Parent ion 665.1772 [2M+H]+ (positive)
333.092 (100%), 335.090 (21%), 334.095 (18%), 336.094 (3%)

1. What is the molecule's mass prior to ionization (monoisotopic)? 332.0840
2. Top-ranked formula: C16H14ClFN4O
3. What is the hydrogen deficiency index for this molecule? 11
4. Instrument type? Bruker timsTOF Pro 2
5. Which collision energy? 40 eV
